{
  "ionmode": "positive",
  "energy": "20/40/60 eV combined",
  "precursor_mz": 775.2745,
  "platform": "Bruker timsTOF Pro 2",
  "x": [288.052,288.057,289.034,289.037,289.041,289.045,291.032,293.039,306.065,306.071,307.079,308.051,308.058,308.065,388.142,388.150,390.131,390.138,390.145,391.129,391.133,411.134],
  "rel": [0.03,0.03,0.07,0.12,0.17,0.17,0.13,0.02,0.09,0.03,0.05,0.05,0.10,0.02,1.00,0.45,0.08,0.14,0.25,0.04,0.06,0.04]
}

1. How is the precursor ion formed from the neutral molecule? [2M+H]+
2. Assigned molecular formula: C20H22ClN3O3
3. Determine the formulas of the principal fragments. 388.142 C20H23ClN3O3+; 289.037 C14H10ClN2O3+
4. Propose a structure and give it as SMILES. Cn1ccc(C(=O)Nc2ccc(Cl)c(C(=O)NC3CCCCC3)c2)cc1=O
